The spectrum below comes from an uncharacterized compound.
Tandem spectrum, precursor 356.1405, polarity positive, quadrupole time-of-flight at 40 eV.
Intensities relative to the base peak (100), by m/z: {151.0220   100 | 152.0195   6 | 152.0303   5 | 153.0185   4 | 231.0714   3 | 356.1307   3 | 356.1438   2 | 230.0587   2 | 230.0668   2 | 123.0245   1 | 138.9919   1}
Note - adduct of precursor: [M+Na]+. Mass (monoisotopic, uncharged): 333.1511. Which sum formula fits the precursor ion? C17H23N3NaO2S+. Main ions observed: 151.0220 C8H7OS+. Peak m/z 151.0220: C8H7OS+. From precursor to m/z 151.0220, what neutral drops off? C9H16N3NaO. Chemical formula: C17H23N3O2S. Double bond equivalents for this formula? 8. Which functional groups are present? amide, thiophene. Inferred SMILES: CC(C)(C)c1nc(C(C)(C)NC(=O)c2cc3c(s2)CCC3)no1.
